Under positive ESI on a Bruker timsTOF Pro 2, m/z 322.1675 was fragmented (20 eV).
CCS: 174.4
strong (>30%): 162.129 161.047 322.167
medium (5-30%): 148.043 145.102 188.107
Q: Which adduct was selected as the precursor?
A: [M+H]+
Q: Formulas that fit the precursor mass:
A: C10H21ClFN9 (+3.0 ppm), C18H19N5O (+3.9 ppm), C10H20F5N5O (+4.4 ppm), C16H29Cl2NO (-7.5 ppm); 24 CHNOPSFCl formulas within 10 ppm
Q: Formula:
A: C18H19N5O
Q: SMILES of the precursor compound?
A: C1(Cc2ccccc2)CCN(C(=O)Nc2nnc3ccccn23)C1
